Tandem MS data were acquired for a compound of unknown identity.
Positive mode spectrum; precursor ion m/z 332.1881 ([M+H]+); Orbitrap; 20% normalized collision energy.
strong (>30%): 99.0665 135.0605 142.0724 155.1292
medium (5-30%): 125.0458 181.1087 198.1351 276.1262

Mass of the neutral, [M+H]+ basis: 332.1881 - 1.0073 = 331.1808 Da
formula_candidates=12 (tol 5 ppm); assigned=C17H22FN5O; error=0.0 ppm; rdbe=9
Major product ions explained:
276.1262 C13H15FN5O+, loss of butene (C4H8)
198.1351 C8H16N5O+, loss of C9H7F
181.1087 C8H13N4O+, loss of C9H10FN
155.1292 C7H15N4+, loss of C10H8FNO
142.0724 C4H8N5O+, loss of C13H15F
135.0605 C9H8F+, loss of C8H15N5O
125.0458 C4H5N4O+, loss of C13H18FN
99.0665 C3H7N4+, loss of C14H16FNO
Bond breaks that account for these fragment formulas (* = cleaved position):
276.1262 *n1ncnc1CNC(=O)NC1CCc2cc(F)ccc21
198.1351 *NC(=O)NCc1ncnn1C(C)(C)C
181.1087 *C(=O)NCc1ncnn1C(C)(C)C
155.1292 *NCc1ncnn1C(C)(C)C
Pretty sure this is CC(C)(C)n1ncnc1CNC(=O)NC1CCc2cc(F)ccc21 - formula checks out as C17H22FN5O.
